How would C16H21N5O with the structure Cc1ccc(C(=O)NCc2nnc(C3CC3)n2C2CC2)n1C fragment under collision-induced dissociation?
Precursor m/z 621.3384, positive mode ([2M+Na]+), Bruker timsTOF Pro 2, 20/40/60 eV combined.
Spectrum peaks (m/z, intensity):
135.091 10 C8H11N2+
322.164 100 C16H21N5NaO+
